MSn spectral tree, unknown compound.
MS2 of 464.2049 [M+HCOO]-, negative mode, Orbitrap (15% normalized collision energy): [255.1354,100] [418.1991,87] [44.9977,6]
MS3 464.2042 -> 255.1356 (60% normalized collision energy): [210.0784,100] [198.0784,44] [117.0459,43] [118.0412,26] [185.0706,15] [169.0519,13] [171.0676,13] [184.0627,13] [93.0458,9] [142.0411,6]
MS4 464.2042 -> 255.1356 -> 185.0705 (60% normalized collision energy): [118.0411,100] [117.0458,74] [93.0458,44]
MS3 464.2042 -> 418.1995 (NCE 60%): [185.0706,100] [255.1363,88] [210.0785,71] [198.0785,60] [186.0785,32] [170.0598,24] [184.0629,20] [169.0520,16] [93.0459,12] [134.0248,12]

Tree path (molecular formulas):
C23H26N7O4- -(CH2O2)-> C22H24N7O2-
- What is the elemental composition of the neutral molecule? C22H25N7O2
- Structure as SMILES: CCOc1ccccc1NC(=O)N1CCN(c2ccc(Nc3cccnc3)nn2)CC1
